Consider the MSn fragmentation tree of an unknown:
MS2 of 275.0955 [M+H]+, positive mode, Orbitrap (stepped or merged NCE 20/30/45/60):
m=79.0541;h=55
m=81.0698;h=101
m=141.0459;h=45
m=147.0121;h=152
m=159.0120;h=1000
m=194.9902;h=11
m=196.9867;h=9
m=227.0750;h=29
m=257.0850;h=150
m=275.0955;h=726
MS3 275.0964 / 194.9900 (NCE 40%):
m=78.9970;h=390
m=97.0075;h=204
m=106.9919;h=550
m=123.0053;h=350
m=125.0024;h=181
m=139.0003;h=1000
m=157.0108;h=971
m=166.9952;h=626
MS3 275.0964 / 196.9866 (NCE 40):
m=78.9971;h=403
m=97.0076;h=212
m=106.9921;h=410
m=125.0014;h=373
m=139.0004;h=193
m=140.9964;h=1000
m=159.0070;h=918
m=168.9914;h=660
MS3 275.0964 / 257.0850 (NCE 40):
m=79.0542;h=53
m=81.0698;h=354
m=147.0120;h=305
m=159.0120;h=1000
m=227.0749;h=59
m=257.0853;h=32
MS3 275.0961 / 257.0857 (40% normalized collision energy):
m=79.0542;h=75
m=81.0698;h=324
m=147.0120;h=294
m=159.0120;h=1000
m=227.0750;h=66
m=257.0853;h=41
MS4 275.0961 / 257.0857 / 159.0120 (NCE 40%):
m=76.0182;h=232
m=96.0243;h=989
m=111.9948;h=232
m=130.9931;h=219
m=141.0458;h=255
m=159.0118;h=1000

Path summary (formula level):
C12H17ClFN2O2+, minus H2O gives C12H15ClFN2O+, minus C6H10O gives C6H5ClFN2+
1. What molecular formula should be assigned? C12H16ClFN2O2
2. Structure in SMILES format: C1COCCC1(O)CCNc1c(F)cncc1Cl
